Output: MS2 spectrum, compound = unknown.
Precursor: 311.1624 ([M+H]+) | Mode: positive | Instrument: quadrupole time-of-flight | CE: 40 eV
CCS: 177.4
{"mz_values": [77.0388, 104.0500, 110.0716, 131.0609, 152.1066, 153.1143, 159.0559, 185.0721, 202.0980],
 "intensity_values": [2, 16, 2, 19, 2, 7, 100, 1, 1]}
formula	C16H18N6O
name	7-{3-ethyl-5H,6H,7H,8H-[1,2,4]triazolo[4,3-a]pyrazine-7-carbonyl}-5-methyl-2H-indazole
smiles	CCc1nnc2n1CCN(C(=O)c1cc(C)cc3c[nH]nc13)C2
